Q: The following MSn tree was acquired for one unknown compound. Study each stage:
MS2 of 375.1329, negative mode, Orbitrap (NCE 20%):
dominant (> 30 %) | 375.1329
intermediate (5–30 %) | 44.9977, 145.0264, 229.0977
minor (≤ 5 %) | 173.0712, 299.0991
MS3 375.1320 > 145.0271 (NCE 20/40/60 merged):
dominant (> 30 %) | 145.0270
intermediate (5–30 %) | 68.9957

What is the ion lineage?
C20H18F3N2O2- -(C13H14N2O2)-> C7H4F3-
1. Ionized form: [M-H]-
2. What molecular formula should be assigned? C20H19F3N2O2
3. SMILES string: Cc1cc(NC(=O)c2ccccc2C(F)(F)F)ccc1N1CCCCC1=O
